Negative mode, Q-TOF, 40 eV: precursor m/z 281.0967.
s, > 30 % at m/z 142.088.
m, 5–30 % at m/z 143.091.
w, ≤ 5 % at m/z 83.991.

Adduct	[M-H]-
Neutral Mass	282.1038
Formula	C13H18N2O3S
Fragments	142.088 C7H12NO2-
Smiles	O=C(CCc1nccs1)NC1(C(=O)O)CCCCC1
Name	1-[3-(1,3-thiazol-2-yl)propanamido]cyclohexane-1-carboxylic acid
